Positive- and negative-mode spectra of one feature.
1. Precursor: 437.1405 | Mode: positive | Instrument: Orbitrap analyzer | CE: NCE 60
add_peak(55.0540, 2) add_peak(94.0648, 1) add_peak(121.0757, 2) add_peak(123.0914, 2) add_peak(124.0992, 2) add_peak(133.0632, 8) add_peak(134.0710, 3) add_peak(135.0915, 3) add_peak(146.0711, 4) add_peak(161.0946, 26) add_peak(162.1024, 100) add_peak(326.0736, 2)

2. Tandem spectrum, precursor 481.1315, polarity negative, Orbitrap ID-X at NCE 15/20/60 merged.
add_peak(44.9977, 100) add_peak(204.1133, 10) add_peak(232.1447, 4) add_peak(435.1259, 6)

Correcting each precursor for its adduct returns 436.1332 from 437.1405 as [M+H]+, 436.1333 from 481.1315 as [M+HCOO]-.
1. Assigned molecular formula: C20H25ClN4O3S
2. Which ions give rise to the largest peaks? from the [M+H]+ precursor, 162.1024 C9H12N3+, 161.0946 C9H11N3+, 146.0711 C8H8N3+, 133.0632 C7H7N3+
3. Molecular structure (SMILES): CCn1c(CNC(=O)C2CCC2)nc2c1CN(S(=O)(=O)c1ccc(Cl)cc1)CC2
